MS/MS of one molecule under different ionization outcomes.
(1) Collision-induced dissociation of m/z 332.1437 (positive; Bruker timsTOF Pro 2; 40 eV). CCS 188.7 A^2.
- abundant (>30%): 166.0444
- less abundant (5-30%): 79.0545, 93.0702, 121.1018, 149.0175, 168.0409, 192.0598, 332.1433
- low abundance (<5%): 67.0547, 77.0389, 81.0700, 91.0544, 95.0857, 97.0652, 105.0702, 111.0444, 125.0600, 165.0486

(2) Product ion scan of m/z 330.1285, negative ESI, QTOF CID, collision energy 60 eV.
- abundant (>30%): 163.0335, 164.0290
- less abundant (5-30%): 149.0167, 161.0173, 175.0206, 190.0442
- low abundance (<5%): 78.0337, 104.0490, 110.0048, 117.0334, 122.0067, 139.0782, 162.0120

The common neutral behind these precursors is 331.1364 from 332.1437 as [M+H]+; 331.1358 from 330.1285 as [M-H]-.
- What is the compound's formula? C17H21N3O2S
- Product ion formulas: from the [M-H]- precursor, 190.0442 C9H8N3S-, 164.0290 C7H6N3S-, 163.0335 C8H7N2S-, 161.0173 C8H5N2S-, 149.0167 C7H5N2S-
- Structure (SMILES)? C1(Nc2ncnc3sc(C)cc23)CC2(CCC(C(=O)O)CC2)C1
